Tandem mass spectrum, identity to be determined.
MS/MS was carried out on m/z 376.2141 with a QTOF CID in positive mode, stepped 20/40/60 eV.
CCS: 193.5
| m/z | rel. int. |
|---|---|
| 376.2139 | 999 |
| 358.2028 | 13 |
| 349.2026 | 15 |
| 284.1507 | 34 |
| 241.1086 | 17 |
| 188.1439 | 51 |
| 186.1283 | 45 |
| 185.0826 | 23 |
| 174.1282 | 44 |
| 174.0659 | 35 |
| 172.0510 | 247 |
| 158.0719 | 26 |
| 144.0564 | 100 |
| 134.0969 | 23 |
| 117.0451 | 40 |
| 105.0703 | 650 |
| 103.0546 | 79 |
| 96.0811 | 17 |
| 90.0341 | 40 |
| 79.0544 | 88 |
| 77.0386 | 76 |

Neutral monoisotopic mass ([M+H]+): 376.2141 - 1.0073 = 375.2068 Da
Tolerance 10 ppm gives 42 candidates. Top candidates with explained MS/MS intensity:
C19H26FN5O2 -0.6 ppm, 96%
C20H30N3O2P -2.0 ppm, 92%
C22H25N5O +2.4 ppm, 98%
C19H29N5OS -6.6 ppm, 96%
Chosen: C22H25N5O. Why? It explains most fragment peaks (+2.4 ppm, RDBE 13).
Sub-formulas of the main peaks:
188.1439 C13H18N+, loss of C9H8N4O
172.0510 C9H6N3O+, loss of C13H20N2
144.0564 C8H6N3+, loss of C14H20N2O
105.0703 C8H9+, loss of C14H17N5O
103.0546 C8H7+, loss of C14H19N5O
79.0544 C6H7+, loss of C16H19N5O
77.0386 C6H5+, loss of C16H21N5O; phenyl
These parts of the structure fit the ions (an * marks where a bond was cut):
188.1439 *CC1CCN(CCc2ccccc2)C1
172.0510 *C(=O)c1cccc(-n2cncn2)c1
144.0564 *c1cccc(-n2cncn2)c1
105.0703 *CCc1ccccc1
Everything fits O=C(NCC1CCN(CCc2ccccc2)C1)c1cccc(-n2cncn2)c1, a C22H25N5O molecule.
